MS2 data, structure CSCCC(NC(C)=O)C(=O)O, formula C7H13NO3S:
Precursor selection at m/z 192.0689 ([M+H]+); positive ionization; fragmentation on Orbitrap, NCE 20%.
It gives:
peakList = [(56.049, 41), (61.010, 29), (79.021, 8), (98.060, 57), (102.055, 7), (104.053, 100), (114.091, 40), (133.032, 33), (144.066, 88), (146.063, 13), (150.058, 48)]
